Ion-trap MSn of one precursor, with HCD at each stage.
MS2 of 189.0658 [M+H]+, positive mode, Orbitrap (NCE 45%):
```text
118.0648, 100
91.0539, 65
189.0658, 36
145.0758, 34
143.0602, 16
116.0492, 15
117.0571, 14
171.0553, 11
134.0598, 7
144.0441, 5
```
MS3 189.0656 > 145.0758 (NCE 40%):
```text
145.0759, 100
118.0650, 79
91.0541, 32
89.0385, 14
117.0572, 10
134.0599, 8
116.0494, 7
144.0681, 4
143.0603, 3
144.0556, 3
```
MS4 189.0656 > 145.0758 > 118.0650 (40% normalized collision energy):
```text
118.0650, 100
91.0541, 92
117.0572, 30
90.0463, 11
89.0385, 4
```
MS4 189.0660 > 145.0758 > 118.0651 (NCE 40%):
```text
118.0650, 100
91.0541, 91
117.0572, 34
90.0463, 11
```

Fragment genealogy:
C10H9N2O2+ -(CO2)-> C9H9N2+ -(CHN)-> C8H8N+
C10H9N2O2+ -(CO2)-> C9H9N2+ -(CHN)-> C8H8N+
Formula: C10H8N2O2
Smiles: O=C(O)c1ccc(-c2cnc[nH]2)cc1
Name: 4-(1H-Imidazol-4-yl)benzoic Acid
